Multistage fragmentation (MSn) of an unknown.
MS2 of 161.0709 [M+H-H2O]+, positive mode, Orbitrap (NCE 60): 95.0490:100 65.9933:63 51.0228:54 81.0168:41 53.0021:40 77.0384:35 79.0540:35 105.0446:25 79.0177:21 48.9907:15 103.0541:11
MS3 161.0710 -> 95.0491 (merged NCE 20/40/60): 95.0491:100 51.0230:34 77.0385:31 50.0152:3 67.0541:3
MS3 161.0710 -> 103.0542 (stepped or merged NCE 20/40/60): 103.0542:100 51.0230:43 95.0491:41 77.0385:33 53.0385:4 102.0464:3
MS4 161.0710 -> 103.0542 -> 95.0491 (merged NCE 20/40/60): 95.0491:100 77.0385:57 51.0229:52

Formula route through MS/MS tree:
C9H9N2O+ -(CH2N2O)-> C8H7+
Question: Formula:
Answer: C9H10N2O2
Question: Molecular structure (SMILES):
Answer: O=C(O)c1cc2n(n1)CC1(CC1)C2
